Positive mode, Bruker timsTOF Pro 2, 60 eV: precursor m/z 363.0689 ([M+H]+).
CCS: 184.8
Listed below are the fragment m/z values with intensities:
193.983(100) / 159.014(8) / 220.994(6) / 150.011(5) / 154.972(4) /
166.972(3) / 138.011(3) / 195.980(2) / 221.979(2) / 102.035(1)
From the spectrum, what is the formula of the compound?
C16H15ClN4O2S
Report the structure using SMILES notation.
CC(C)(NC(C)=O)c1noc(-c2cnc(-c3ccccc3Cl)s2)n1
